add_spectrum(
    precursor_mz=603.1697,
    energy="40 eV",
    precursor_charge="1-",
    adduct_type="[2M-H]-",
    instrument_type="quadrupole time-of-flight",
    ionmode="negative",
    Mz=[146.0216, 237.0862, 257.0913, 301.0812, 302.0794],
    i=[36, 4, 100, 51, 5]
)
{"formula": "C13H13F3N2O3", "fragments": "257.0913 C12H12F3N2O-", "smiles": "O=C(O)CC1CCCN1C(=O)c1ncccc1C(F)(F)F", "name": "2-{1-[3-(trifluoromethyl)pyridine-2-carbonyl]pyrrolidin-2-yl}acetic acid"}
